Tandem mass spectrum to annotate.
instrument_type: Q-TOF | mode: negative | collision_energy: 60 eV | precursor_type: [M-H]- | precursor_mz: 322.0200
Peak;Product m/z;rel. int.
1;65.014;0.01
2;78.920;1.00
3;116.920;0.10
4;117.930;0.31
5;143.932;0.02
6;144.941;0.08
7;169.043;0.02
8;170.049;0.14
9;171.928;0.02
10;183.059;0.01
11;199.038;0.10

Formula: C13H14BrN3O2
Smiles: CCOc1ccc(NC(=O)c2[nH]ncc2Br)cc1C
